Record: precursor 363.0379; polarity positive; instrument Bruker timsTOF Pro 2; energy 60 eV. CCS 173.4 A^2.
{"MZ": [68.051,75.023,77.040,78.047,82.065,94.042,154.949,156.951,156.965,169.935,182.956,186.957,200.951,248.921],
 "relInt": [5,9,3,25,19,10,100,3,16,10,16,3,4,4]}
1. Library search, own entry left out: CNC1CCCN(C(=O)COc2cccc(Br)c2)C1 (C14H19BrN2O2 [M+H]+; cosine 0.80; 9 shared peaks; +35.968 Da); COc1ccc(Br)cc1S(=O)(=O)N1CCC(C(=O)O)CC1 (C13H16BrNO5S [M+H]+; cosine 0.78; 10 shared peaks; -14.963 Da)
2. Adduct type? [M+H]+
3. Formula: C13H19BrN2O3S
4. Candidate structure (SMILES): CNCC1CCN(S(=O)(=O)c2cc(Br)ccc2OC)C1
